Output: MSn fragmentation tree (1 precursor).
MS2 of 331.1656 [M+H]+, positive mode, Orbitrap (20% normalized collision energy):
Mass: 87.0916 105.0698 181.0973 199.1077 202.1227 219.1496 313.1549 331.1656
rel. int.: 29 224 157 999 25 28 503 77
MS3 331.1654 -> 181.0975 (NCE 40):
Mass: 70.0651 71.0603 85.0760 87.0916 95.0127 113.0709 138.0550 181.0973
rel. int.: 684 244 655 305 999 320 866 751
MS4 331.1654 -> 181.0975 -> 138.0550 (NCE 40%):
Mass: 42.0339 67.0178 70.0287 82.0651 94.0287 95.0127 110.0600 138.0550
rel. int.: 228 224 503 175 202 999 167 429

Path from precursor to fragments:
C18H23N2O4+ -(C9H10O2)-> C9H13N2O2+ -(C2H5N)-> C7H8NO2+
{"formula": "C18H22N2O4", "smiles": "Cc1ccc(CC(=O)N2CCN(C(=O)C3CC3C(=O)O)CC2)cc1"}
